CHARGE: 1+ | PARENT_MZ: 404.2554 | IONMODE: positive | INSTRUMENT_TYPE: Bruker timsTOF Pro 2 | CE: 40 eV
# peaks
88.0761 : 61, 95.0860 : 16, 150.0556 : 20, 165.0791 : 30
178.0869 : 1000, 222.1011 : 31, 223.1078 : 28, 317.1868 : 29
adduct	[M+H]+
precursor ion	C22H34N3O4+
fragments	178.0869 C10H12NO2+; 165.0791 C9H11NO2+; 88.0761 C4H10NO+
formula	C22H33N3O4
smiles	COc1ccc2c(c1)N(CC(=O)NCC1(N3CCOCC3)CCCCC1)CCO2
